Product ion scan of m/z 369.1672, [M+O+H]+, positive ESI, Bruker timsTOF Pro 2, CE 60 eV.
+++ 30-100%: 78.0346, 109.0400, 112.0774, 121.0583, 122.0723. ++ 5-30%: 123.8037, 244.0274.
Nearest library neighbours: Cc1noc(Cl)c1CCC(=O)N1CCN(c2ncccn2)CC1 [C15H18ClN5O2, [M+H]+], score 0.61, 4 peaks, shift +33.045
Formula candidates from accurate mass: C18H20N6O2 (+0.7 ppm), C12H26Cl2N8 (-2.1 ppm), C8H23F3N8O2S (+9.5 ppm); 59 CHNOPSFCl formulas within 10 ppm
Which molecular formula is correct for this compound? C18H20N6O2
Formula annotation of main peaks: 122.0723 C6H8N3+, 109.0400 C5H5N2O+, 78.0346 C5H4N+
Putative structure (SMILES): COC1(c2nc(-c3ccccn3)no2)CCN(Cc2ncccn2)CC1
